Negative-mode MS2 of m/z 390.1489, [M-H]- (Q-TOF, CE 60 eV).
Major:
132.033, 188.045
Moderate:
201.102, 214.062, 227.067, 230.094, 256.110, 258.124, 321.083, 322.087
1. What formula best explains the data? C19H25N3O4S
2. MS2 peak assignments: 322.087 C14H16N3O4S-; 258.124 C14H16N3O2-; 256.110 C14H14N3O2-; 230.094 C12H12N3O2-; 214.062 C11H8N3O2-; 201.102 C12H13N2O-; 132.033 C7H4N2O-
3. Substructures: amide, sulfone, benzene ring, imidazole
4. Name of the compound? 4-(1-cyclopentyl-2-oxo-2,3-dihydro-1H-1,3-benzodiazole-5-carbonyl)-6-methyl-1lambda6,4-thiazepane-1,1-dione
5. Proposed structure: CC1CN(C(=O)c2ccc3c(c2)[nH]c(=O)n3C2CCCC2)CCS(=O)(=O)C1
